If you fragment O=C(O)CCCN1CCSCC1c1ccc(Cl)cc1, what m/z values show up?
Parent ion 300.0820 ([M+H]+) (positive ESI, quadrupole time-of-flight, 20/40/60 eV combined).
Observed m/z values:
87.044 <14.5%> <C4H7O2+> / 98.060 <30.5%> <C5H8NO+> / 116.071 <18.9%> <C5H10NO2+> / 134.019 <48.9%> <C8H6S+> / 162.059 <100.0%> <C6H12NO2S+> / 168.988 <28.7%> <C8H6ClS+> / 197.019 <12.5%> <C10H10ClS+> / 300.082 <29.5%> <C14H19ClNO2S+>
CCS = 163.2
